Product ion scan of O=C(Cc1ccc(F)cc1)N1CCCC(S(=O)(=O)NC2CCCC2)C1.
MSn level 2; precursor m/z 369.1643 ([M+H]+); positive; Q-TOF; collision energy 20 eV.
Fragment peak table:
84.082;16, 165.070;8, 220.114;48, 233.132;14, 284.076;27, 301.103;50, 369.165;100
